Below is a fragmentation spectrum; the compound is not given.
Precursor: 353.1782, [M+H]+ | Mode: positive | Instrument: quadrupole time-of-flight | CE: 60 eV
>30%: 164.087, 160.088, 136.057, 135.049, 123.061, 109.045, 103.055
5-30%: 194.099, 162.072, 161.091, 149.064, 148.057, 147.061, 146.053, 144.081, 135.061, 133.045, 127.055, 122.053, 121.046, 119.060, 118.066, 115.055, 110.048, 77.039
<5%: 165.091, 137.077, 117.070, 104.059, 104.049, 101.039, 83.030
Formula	C20H21FN4O
Smiles	c1ccc(-c2nnc(CN3CCOC(c4ccc(F)cc4)C3)n2C)cc1
